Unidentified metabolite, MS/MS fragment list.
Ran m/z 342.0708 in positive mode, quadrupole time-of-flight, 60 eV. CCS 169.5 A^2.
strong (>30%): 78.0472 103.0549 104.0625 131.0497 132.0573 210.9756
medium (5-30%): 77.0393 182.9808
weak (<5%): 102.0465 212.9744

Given [M+H]+, one obtains M = 342.0708 - 1.0073 = 341.0635 Da.
Elemental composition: C15H20BrNO3, +2.5 ppm, RDBE 6.
Formulas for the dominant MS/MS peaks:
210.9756 C9H8BrO+, loss of C6H13NO2
132.0573 C9H8O+, loss of C6H13BrNO2
131.0497 C9H7O+, loss of C6H14BrNO2
104.0625 C8H8+, loss of C7H13BrNO3
103.0549 C8H7+, loss of C7H14BrNO3
Candidate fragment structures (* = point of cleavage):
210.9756 *Cc1cc(Br)cc2c1OCC2
132.0573 *Cc1cc(*)cc2c1OCC2
131.0497 *Cc1cc(*)cc2c1OCC2
With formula C15H20BrNO3, the structure that explains the spectrum is COC1CC(CO)N(Cc2cc(Br)cc3c2OCC3)C1.
